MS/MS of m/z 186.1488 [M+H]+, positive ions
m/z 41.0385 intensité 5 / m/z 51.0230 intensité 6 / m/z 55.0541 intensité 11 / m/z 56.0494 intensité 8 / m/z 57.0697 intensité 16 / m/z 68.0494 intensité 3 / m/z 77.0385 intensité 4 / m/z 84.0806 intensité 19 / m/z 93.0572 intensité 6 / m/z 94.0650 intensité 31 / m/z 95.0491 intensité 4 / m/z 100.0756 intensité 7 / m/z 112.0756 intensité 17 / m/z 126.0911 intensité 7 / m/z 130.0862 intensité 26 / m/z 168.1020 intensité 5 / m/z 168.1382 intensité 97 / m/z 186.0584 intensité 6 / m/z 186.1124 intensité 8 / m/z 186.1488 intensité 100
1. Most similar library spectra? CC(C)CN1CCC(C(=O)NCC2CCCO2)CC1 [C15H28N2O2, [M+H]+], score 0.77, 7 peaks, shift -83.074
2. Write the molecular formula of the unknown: C10H19NO2
3. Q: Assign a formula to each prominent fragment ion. 168.1382 C10H18NO+; 130.0862 C6H12NO2+; 112.0756 C6H10NO+; 94.0650 C6H8N+; 84.0806 C5H10N+; 57.0697 C4H9+; 56.0494 C3H6N+; 55.0541 C4H7+
4. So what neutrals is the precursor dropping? H2O (water) to 168.1382; C4H8 (butene) to 130.0862
5. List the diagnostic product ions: 84.0806 = tetrahydropyridinium (piperidine type), 57.0697 = butyl cation
6. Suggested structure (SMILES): CC(C)CN1CCC(C(=O)O)CC1
7. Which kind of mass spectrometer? Orbitrap ID-X, MSn scans merged into one pseudo-MS2
8. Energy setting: NCE 20/40/45/60 merged
